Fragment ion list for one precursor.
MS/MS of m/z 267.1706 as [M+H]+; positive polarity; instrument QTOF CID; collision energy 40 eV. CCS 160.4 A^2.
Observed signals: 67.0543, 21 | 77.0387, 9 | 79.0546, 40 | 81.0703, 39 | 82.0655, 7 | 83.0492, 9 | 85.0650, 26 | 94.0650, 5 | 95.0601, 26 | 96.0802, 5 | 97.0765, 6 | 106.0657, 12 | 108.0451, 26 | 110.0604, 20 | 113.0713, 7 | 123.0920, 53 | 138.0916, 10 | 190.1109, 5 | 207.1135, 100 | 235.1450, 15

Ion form [M+H]+; neutral M computed as 267.1706 - 1.0073 = 266.1633.
My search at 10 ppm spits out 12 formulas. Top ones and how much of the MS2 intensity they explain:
C14H22N2O3 +1.1 ppm, 100%
C7H19FN8O2 +6.9 ppm, 57%
C12H19FN6 -8.3 ppm, 56%
C14H22N2O3 is favoured by the fragmentation data (+1.1 ppm; RDBE 5).
Assigned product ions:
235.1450 C13H19N2O2+, loss of methanol (CH4O)
207.1135 C11H15N2O2+, loss of C3H8O
123.0920 C7H11N2+, loss of C7H12O3
108.0451 C6H6NO+, loss of C8H17NO2
95.0601 C5H7N2+, loss of C9H16O3
85.0650 C5H9O+, loss of C9H14N2O2
81.0703 C6H9+, loss of C8H14N2O3
79.0546 C6H7+, loss of C8H16N2O3
67.0543 C5H7+, loss of C9H16N2O3
These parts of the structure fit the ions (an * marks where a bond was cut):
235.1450 *CCC1(c2noc(C3CCOCC3)n2)CCC1
207.1135 *C1(c2noc(C3CCOCC3)n2)CCC1
85.0650 *C1CCOCC1
81.0703 *CCC1(*)CCC1
The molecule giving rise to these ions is o1nc(C2(CCOC)CCC2)nc1C1CCOCC1 (C14H22N2O3).
